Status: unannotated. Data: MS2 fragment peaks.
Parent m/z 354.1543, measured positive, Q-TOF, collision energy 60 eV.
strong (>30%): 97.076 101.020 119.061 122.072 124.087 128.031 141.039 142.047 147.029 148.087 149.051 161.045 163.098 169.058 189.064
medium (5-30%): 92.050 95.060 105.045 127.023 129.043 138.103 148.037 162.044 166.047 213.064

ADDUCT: [M+H]+
NEUTRAL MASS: 353.1463
PRECURSOR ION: C16H19F3N5O+
FRAGMENTS: 189.064 C8H8F3N2+; 169.058 C8H7F2N2+; 149.051 C8H6FN2+; 148.087 C8H10N3+; 128.031 C6H4F2N+; 124.087 C6H10N3+; 122.072 C6H8N3+; 119.061 C7H7N2+
FORMULA: C16H18F3N5O
RDBE: 9
GROUPS: aniline nitrogen; pyridine; morpholine; pyrimidine; trifluoromethyl
SMILES: CN(C)c1nccc(C2CN(c3ccnc(C(F)(F)F)c3)CCO2)n1
NAME: N,N-dimethyl-4-{4-[2-(trifluoromethyl)pyridin-4-yl]morpholin-2-yl}pyrimidin-2-amine
